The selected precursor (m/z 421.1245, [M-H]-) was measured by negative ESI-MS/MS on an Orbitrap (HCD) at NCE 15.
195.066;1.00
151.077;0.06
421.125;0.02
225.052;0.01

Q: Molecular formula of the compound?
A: C19H22N2O9
Q: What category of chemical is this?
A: Pyrimidine nucleosides
Q: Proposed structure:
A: COc1cc(C)c(C(=O)OC2C(O)C(CO)OC2n2ccc(=O)[nH]c2=O)c(OC)c1
Q: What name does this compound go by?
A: kipukasin E
Q: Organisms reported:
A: Aspergillus versicolor
